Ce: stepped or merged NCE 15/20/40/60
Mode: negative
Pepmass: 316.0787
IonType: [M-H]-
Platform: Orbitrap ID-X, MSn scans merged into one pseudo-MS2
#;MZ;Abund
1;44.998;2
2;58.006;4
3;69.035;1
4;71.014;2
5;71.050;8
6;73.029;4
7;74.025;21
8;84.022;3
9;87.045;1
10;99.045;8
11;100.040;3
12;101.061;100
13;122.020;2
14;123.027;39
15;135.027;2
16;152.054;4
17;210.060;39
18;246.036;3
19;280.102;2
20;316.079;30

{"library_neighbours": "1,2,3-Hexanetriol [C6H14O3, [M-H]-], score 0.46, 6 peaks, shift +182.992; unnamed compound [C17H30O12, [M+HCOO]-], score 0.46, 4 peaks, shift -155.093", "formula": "C14H20ClNO3S", "fragments": "210.060 C10H12NO2S-, 123.027 C7H7S-, 101.061 C5H9O2-, 74.025 C2H4NO2-, 71.050 C4H7O-", "smiles": "O=C(NCCCCc1ccc(Cl)s1)C(O)C1(O)CCC1"}
